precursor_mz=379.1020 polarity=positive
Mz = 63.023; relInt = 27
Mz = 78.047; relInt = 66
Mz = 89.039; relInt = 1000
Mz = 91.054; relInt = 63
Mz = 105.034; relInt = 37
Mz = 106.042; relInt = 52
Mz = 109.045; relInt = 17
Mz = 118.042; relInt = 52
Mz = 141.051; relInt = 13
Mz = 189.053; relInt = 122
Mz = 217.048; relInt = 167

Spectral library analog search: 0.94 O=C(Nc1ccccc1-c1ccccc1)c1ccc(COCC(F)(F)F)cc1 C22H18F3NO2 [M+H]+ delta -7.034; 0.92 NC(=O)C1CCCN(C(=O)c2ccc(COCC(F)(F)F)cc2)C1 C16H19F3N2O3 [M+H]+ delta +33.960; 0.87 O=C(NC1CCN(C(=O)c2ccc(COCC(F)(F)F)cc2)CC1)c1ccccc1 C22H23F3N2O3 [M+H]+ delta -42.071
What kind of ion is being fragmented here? [M+H]+
Which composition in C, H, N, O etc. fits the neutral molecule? C17H13F3N4O3
Exercise: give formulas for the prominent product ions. 217.048 C10H8F3O2+, 189.053 C9H8F3O+, 105.034 C7H5O+, 91.054 C7H7+, 89.039 C7H5+
Signature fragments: 105.034 = benzoyl; 91.054 = benzyl/tropylium
Tentative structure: FC(F)(F)COCc1ccc(C(=O)Oc2ccc(-n3cnnn3)cc2)cc1
Instrument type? Bruker timsTOF Pro 2
CE: 60 eV
CCS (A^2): 204.4
